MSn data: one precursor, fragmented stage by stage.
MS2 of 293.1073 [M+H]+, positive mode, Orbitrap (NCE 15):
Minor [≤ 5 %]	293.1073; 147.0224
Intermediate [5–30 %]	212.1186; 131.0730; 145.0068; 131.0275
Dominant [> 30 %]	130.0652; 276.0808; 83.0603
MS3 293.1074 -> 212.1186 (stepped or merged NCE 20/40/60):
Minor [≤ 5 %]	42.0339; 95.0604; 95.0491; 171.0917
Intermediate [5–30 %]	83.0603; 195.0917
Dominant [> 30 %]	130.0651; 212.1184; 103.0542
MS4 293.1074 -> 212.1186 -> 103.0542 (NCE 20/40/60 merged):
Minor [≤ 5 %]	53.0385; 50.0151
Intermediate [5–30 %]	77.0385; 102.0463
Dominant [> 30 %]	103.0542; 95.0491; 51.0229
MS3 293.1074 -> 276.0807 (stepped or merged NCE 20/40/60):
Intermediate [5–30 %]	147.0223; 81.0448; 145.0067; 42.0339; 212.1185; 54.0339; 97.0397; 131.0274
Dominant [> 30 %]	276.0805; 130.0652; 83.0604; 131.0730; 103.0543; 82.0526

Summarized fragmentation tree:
C13H17N4O2S+ -(H3N)-> C13H14N3O2S+
Question: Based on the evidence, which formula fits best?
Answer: C13H16N4O2S
Question: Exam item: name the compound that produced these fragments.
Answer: N-[(1R,2R)-1-amino-2,3-dihydro-1H-inden-2-yl]-1-methyl-1H-imidazole-4-sulfonamide
Question: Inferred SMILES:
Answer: c1(S(=O)(=O)NC2Cc3ccccc3C2N)cn(C)cn1
